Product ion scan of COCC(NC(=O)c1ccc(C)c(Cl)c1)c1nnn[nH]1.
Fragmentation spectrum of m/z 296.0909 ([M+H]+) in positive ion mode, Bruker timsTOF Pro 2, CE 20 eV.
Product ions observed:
125.0157 2 C7H6Cl+
153.0108 100 C8H6ClO+
194.0377 9 C10H9ClNO+
236.0592 39
264.0655 25 C11H11ClN5O+
Ion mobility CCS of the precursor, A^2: 167.4
